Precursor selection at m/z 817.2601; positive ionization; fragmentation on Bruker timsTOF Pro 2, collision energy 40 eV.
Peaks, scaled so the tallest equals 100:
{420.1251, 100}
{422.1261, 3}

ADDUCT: [2M+Na]+
FORMULA: C22H23NO4S
PRECURSOR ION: C44H46N2NaO8S2+
FRAGMENTS: 420.1251 C22H23NNaO4S+
